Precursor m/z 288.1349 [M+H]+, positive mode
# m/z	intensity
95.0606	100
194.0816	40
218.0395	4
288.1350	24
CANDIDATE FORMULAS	C8H17N9OS (-0.2 ppm), C15H17N3O3 (+2.2 ppm), C13H19F2N3S (+3.0 ppm), C7H22ClN7OS (-6.6 ppm), C12H21N3O3S (-9.5 ppm); 28 CHNOPSFCl formulas within 10 ppm
FORMULA	C15H17N3O3
FRAGMENTS	194.0816 C10H12NO3+, 95.0606 C5H7N2+
RDBE	9
NAME	ethyl 2,4-dimethyl-5-[(pyridin-3-yl)carbamoyl]-1H-pyrrole-3-carboxylate
SMILES	CCOC(=O)c1c(C)[nH]c(C(=O)Nc2cccnc2)c1C
INSTRUMENT	Bruker timsTOF Pro 2
COLLISION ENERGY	20 eV
CCS	175.5
